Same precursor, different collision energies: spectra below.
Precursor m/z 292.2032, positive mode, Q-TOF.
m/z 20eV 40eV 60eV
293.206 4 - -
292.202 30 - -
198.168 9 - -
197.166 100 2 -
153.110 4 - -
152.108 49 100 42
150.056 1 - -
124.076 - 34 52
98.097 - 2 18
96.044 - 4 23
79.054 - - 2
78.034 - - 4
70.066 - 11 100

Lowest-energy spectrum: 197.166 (C11H21N2O+) on top. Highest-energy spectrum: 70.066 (C4H8N+) on top.
adduct	[M+H]+
formula	C16H25N3O2
smiles	CN(C)CCC1CCCN1C(=O)CCn1ccccc1=O
